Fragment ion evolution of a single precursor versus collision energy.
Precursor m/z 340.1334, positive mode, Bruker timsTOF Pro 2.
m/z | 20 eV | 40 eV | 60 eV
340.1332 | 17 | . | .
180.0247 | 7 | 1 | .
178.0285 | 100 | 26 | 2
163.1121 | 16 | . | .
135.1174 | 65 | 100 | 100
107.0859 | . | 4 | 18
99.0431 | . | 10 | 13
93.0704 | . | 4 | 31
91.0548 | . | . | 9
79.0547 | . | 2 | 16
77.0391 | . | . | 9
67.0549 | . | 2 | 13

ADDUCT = [M+H]+
FORMULA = C15H21N3O4S
SMILES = CS(=O)(=O)Cc1noc(NC(=O)C2C3CC4CC(C3)CC2C4)n1
